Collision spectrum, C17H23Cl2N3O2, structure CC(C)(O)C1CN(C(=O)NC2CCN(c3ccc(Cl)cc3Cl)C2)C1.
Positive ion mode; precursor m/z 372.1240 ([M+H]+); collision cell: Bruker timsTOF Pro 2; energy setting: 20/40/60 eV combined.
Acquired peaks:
372.1235 : 51 <C17H24Cl2N3O2+>; 257.0249 : 100 <C11H11Cl2N2O+>; 228.9936 : 4 <C9H7Cl2N2O+>; 214.0193 : 46 <C10H10Cl2N+>; 212.0034 : 9 <C10H8Cl2N+>; 173.9880 : 3 <C7H6Cl2N+>; 171.9722 : 25 <C7H4Cl2N+>; 164.0269 : 3 <C9H7ClN+>; 151.0192 : 3; 144.9616 : 3 <C6H3Cl2+>; 116.1078 : 26 <C6H14NO+>
CCS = 189.4
